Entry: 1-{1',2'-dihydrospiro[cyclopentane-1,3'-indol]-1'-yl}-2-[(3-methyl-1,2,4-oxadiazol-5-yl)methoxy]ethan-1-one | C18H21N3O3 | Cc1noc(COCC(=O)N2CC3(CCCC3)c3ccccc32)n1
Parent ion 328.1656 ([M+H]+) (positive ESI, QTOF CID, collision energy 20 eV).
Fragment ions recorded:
328.1661 100 C18H22N3O3+
155.0454 75 C6H7N2O3+
127.0506 60 C5H7N2O2+
186.1281 11 C13H16N+
174.1283 10 C12H16N+
97.0403 4 C4H5N2O+
244.1338 3 C15H18NO2+
216.1385 3 C14H18NO+
